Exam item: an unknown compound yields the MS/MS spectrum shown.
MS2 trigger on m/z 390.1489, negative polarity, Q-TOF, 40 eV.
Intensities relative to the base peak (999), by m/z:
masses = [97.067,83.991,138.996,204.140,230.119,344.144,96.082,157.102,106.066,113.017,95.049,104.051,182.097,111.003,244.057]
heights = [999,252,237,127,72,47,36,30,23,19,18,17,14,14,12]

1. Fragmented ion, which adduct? [M+HCOO]-
2. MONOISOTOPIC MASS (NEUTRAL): 345.1511
3. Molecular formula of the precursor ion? C19H24N3O4S-
4. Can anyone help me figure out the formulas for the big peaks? 230.119 C14H16NO2-; 204.140 C13H18NO-; 138.996 C5H3N2OS-; 97.067 C6H9O-; 83.991 C3H2NS-
5. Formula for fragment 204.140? C13H18NO-
6. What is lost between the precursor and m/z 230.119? C5H8N2O2S
7. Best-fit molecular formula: C18H23N3O2S
8. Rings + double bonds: 9
9. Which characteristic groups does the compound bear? alcohol; urea; benzene ring; thiazole
10. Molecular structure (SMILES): O=C(NCc1nccs1)NC(c1ccccc1)C1(CO)CCCC1
11. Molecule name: 1-{[1-(hydroxymethyl)cyclopentyl](phenyl)methyl}-3-[(1,3-thiazol-2-yl)methyl]urea
